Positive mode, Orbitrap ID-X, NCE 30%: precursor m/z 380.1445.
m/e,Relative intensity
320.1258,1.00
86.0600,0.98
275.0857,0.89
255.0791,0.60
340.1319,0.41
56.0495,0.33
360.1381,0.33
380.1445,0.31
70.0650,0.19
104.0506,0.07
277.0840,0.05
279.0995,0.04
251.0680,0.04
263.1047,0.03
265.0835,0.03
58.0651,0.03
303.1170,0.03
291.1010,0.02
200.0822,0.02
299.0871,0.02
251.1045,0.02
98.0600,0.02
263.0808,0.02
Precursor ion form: [M+H]+. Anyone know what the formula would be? C16H16F3N7O. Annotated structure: O1CCNCC1CNc1cc(Nc2cnc(C#N)cn2)ncc1C(F)(F)F.
